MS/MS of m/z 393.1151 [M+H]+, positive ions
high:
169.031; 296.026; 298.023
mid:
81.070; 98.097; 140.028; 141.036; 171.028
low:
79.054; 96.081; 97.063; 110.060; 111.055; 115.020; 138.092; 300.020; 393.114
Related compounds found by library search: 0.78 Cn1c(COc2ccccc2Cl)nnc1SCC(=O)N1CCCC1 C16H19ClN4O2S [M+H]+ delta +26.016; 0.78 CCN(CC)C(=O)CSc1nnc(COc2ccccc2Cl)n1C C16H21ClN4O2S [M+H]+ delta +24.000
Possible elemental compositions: C18H21ClN4O2S (+1.1 ppm), C13H27ClFN2O4PS (-6.0 ppm), C15H22ClF5N2S (-8.7 ppm); 171 CHNOPSFCl formulas within 10 ppm
Chemical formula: C18H21ClN4O2S
For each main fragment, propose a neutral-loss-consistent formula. 296.026 C12H11ClN3O2S+; 141.036 C7H9OS+; 140.028 C5H6N3S+; 98.097 C6H12N+; 81.070 C6H9+
Annotated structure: C1(N(C)C(=O)CSc2nnc(COc3ccccc3Cl)n2C)=CCCC1
Which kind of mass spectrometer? Bruker timsTOF Pro 2
Energy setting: stepped 20/40/60 eV
CCS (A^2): 195.2
